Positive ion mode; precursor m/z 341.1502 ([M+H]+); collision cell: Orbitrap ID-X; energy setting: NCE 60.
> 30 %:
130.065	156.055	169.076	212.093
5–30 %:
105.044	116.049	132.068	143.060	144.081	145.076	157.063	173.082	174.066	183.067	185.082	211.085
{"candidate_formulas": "C12H26ClN4O3P (-0.5 ppm), C11H22ClFN6O3 (+1.0 ppm), C20H16N6 (-2.1 ppm); 28 CHNOPSFCl formulas within 5 ppm", "formula": "C20H16N6", "fragments": "212.093 C11H10N5+; 211.085 C11H9N5+; 144.081 C10H10N+; 130.065 C9H8N+; 116.049 C8H6N+", "diagnostic_ions": "130.065 = indolylmethyl (quinolinium)", "smiles": "c1ccc(-c2ccnc3nc(CCc4c[nH]c5ccccc45)nn23)nc1", "name": "2-[2-(1H-indol-3-yl)ethyl]-7-(pyridin-2-yl)[1,2,4]triazolo[1,5-a]pyrimidine"}
